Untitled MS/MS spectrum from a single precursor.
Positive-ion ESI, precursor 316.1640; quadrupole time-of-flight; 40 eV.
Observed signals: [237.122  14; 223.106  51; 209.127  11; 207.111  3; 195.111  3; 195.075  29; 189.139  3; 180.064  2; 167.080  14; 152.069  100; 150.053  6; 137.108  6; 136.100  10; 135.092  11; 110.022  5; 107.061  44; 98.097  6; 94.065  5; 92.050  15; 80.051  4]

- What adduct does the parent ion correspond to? [M+H]+
- How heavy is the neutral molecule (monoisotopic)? 315.1558
- Precursor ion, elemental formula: C15H21F3N3O+
- Assigned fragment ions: 237.122 C10H16F3N2O+; 223.106 C9H14F3N2O+; 195.075 C7H10F3N2O+; 167.080 C6H10F3N2+; 152.069 C6H9F3N+
- Assign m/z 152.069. C6H9F3N+
- Precursor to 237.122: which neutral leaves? C5H5N
- Which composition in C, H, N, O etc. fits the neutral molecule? C15H20F3N3O
- Count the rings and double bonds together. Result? 6
- What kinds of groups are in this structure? lactam, tertiary amine, pyridine, trifluoromethyl
- Canonical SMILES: CCN(Cc1ccccn1)C1CCCN(CC(F)(F)F)C1=O
